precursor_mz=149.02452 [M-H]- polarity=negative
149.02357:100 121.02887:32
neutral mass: 150.0317
candidate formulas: C8H6O3 (+0.7 ppm), C6H8F2S (+2.1 ppm)
formula: C8H6O3
class: Benzenoids > Benzene and substituted derivatives
smiles: O=C(O)C(=O)c1ccccc1
name: Benzoylformic acid
instrument: Orbitrap ID-X
collision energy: 20% (normalized)
